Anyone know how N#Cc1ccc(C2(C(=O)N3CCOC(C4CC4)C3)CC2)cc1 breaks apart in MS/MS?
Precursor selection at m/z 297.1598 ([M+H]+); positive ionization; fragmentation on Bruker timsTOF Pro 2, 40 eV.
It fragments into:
x=142.066 y=1.000 C10H8N+
x=115.055 y=0.548 C9H7+
x=140.050 y=0.218 C10H6N+
x=116.052 y=0.195 C8H6N+
